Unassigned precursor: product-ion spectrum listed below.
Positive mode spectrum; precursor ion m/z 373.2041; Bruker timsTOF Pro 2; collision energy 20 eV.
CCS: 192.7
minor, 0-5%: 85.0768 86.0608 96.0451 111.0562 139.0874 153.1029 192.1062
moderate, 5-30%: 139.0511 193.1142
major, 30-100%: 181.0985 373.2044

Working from [M+H]+: M = 373.2041 - 1.0073 = 372.1968 Da.
Formula: C20H25FN4O2, +1.8 ppm, RDBE 10 (one of 63 candidates at 10 ppm).
Main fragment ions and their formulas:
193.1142 C11H14FN2+, loss of C9H12N2O2
181.0985 C9H13N2O2+, loss of C11H13FN2
139.0511 C6H7N2O2+, loss of C14H19FN2
86.0608 C4H8NO+, loss of C16H18FN3O
Annotated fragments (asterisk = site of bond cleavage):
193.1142 *N1CCN(C2CC2)c2ccc(F)cc21
181.0985 *C(=O)CCCc1nc(CCC)no1
139.0511 *C(=O)CCCc1nc(*)no1
Identified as 1-(4-cyclopropyl-7-fluoro-1,2,3,4-tetrahydroquinoxalin-1-yl)-4-(3-propyl-1,2,4-oxadiazol-5-yl)butan-1-one (C20H25FN4O2); SMILES: CCCc1noc(CCCC(=O)N2CCN(C3CC3)c3ccc(F)cc32)n1
